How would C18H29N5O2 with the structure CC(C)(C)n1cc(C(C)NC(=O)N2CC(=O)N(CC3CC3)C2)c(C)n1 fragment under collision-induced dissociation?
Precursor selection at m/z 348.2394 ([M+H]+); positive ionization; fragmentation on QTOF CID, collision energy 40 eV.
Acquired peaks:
# mz|I|ion
83.0610|0.13|C4H7N2+
84.0814|0.31|C5H10N+
87.0558|0.12|C3H7N2O+
96.0811|0.03|C6H10N+
99.0560|0.02|C4H7N2O+
109.0766|1.00|C6H9N2+
141.1030|0.23|C7H13N2O+
152.0824|0.14|C7H10N3O+
Ion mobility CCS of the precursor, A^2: 196.6
